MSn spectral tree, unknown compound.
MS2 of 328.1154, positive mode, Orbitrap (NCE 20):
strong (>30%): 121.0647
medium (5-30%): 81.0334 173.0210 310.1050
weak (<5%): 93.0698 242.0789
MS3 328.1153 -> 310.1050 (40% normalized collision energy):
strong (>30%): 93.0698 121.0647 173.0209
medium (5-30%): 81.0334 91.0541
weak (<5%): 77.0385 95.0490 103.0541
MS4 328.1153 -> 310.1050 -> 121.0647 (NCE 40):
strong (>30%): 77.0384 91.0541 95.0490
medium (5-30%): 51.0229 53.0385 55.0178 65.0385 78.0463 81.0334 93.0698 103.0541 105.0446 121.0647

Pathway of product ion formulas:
C16H17F3NO3+ -(H2O)-> C16H15F3NO2+ -(C8H6F3NO)-> C8H9O+
ADDUCT	[M+H]+
FORMULA	C16H16F3NO3
SMILES	C(NC(=O)c1ccccc1C(F)(F)F)C(C)(O)Cc1ccco1
